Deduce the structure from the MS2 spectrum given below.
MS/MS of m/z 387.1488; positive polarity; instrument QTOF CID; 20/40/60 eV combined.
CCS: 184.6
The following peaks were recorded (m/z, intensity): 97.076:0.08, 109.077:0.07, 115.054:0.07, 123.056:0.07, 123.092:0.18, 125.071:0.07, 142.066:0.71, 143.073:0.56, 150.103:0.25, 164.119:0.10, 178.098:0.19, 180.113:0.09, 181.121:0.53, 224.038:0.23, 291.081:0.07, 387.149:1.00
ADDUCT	[M+H]+
FORMULA	C19H22N4O3S
SMILES	CCn1cc(C2CN(S(=O)(=O)c3ccc(C)c4ncccc34)CCO2)cn1
